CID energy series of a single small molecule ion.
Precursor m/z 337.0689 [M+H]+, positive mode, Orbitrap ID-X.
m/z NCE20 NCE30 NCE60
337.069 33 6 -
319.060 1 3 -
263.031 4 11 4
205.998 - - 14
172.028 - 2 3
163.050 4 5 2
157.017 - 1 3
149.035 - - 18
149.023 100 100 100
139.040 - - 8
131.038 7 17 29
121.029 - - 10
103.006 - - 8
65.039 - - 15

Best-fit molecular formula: C14H13ClN4O4. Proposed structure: C(=O)(NNC(=O)c1ccc2c(c1)OCO2)c1c(Cl)c(C)nn1C. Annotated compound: N'-(1,3-benzodioxol-5-ylcarbonyl)-4-chloro-1,3-dimethyl-1H-pyrazole-5-carbohydrazide.
